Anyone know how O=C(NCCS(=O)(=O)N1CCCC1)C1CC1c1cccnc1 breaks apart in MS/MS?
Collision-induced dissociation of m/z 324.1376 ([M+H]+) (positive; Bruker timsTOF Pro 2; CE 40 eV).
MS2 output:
strong (>30%): 118.066 [C8H8N+] 146.061 [C9H8NO+]
medium (5-30%): 91.055 [C7H7+] 117.058 [C8H7N+] 144.069 [C9H8N2+] 145.077 [C9H9N2+] 189.103 [C11H13N2O+]
weak (<5%): 72.082 [C4H10N+] 106.066 [C7H8N+] 119.050 128.050 [C9H6N+] 132.081 171.092 [C11H11N2+] 253.065 [C11H13N2O3S+]
